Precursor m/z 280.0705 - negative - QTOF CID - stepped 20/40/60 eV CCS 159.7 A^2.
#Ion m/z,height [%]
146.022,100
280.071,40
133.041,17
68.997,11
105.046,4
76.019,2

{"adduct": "[M-H]-", "neutral_mass": "281.0776", "formula": "C13H10F3N3O", "smiles": "O=C(NCc1ccccn1)c1ccc(C(F)(F)F)nc1", "name": "N-[(pyridin-2-yl)methyl]-6-(trifluoromethyl)pyridine-3-carboxamide"}
